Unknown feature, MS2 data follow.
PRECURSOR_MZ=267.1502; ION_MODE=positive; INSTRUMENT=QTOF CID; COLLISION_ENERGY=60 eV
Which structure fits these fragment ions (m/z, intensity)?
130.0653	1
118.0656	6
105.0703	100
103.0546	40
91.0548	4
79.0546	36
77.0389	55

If [M+H]+ is correct, the neutral compound is 267.1502 - 1.0073 = 266.1429 Da.
14 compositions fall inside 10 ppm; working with C17H18N2O (+3.8 ppm; RDBE 10).
Which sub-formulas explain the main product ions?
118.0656 C8H8N+, loss of C9H11NO
105.0703 C8H9+, loss of C9H10N2O
103.0546 C8H7+, loss of C9H12N2O
91.0548 C7H7+, loss of C10H12N2O; benzyl/tropylium
79.0546 C6H7+, loss of C11H12N2O
77.0389 C6H5+, loss of C11H14N2O; phenyl
Bond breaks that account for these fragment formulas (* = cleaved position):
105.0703 *Cc1ccccc1C
103.0546 *Cc1ccccc1C
91.0548 *c1ccccc1C
Formula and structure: C17H18N2O; Cc1ccccc1CN1c2ccccc2CC1C(N)=O
